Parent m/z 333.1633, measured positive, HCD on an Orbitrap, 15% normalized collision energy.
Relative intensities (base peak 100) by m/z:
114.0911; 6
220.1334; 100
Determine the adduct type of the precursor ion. [M+H]+. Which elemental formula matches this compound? C18H24N2O2S. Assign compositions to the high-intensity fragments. 220.1334 C13H18NO2+; 114.0911 C6H12NO+. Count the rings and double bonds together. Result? 8. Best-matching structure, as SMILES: CC(C)(C)NC(=O)COc1ccc(CNCc2cccs2)cc1. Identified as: N-(tert-butyl)-2-(4-{[(2-thienylmethyl)amino]methyl}phenoxy)acetamide.
